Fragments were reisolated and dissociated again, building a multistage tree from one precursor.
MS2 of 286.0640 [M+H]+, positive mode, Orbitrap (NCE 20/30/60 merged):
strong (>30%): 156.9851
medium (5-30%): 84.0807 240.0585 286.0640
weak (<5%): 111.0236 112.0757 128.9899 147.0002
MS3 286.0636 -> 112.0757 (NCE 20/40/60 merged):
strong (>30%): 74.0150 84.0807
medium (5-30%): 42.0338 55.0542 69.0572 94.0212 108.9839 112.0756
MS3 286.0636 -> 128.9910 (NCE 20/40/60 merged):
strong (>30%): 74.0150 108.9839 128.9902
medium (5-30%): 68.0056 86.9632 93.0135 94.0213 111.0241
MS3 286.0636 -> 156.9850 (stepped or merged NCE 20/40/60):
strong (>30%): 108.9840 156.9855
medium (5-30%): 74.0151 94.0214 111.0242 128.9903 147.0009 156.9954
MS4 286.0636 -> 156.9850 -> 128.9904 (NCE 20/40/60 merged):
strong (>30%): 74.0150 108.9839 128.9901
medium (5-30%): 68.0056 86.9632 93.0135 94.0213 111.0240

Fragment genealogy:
C13H14ClFNO3+ -(C7H4ClFO2)-> C6H10NO+
C13H14ClFNO3+ -(C7H11NO3)-> C6H3ClF+
C13H14ClFNO3+ -(C6H11NO2)-> C7H3ClFO+ -(CO)-> C6H3ClF+
1. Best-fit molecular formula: C13H13ClFNO3
2. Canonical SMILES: CC1(C(=O)O)CCN(C(=O)c2ccc(Cl)cc2F)C1
